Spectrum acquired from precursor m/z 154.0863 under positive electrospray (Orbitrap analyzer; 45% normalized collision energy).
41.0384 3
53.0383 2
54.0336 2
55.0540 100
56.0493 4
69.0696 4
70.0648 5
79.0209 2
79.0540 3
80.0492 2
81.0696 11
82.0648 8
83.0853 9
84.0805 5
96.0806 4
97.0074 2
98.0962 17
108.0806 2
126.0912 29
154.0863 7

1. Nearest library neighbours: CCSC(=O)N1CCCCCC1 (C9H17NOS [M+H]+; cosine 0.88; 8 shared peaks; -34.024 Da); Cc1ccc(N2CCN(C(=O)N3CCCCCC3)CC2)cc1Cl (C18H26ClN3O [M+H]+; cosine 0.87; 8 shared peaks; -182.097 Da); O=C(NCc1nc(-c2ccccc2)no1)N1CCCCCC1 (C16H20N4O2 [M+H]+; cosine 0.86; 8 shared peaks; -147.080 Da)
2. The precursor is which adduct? [M+H-H2O]+
3. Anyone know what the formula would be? C8H13NO3
4. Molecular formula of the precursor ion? C8H12NO2+
5. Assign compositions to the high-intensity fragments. 126.0912 C7H12NO+; 98.0962 C6H12N+; 83.0853 C6H11+; 81.0696 C6H9+; 55.0540 C4H7+
6. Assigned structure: O=C(O)CC1CCCCNC1=O
7. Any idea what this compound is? 2-(2-oxoazepan-3-yl)acetic acid
